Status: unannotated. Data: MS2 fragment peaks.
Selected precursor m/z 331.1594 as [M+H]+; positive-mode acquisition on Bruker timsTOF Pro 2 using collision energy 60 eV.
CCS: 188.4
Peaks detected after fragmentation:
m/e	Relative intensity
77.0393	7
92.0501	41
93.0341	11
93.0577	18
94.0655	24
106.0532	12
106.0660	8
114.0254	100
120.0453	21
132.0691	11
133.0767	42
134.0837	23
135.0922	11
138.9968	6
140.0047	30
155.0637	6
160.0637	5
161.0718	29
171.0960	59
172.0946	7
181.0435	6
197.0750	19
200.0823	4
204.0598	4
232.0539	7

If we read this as [M+H]+, the neutral should be 331.1594 - 1.0073 = 330.1521 Da.
Only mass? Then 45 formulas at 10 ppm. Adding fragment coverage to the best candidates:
C14H23FN4O2S -1.4 ppm, 97%
C17H22N4OS +2.1 ppm, 99%
C15H24FN2O3P +3.8 ppm, 99%
Tied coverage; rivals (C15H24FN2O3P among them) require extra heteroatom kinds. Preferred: C17H22N4OS, +2.1 ppm, RDBE 9.
Interpreting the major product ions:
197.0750 C9H13N2OS+, loss of C8H10N2
171.0960 C8H15N2S+, loss of C9H8N2O
161.0718 C9H9N2O+, loss of C8H14N2S
140.0047 C5H4N2OS+, loss of C12H19N2
134.0837 C8H10N2+, loss of C9H13N2OS
133.0767 C8H9N2+, loss of C9H14N2OS
132.0691 C8H8N2+, loss of C9H15N2OS
114.0254 C4H6N2S+, loss of C13H17N2O
106.0532 C6H6N2+, loss of C11H17N2OS
Identified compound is 4-cyclopropyl-N-[4-(2,2-dimethylpropyl)-1,3-thiazol-2-yl]-2-methylpyrimidine-5-carboxamide; C17H22N4OS; Cc1ncc(C(=O)Nc2nc(CC(C)(C)C)cs2)c(C2CC2)n1
